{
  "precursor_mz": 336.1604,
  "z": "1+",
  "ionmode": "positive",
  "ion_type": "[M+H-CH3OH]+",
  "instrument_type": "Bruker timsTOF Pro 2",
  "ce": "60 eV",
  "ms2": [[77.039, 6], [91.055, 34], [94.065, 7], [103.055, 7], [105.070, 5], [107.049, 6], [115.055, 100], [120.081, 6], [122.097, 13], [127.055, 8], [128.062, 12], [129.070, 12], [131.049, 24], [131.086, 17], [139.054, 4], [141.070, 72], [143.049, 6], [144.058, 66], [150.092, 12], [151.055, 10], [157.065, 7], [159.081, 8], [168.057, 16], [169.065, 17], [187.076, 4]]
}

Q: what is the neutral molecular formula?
C22H25NO4
Propose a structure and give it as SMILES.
COCc1ccc(C2CCCN2C(=O)C2CC23CCOc2ccccc23)o1
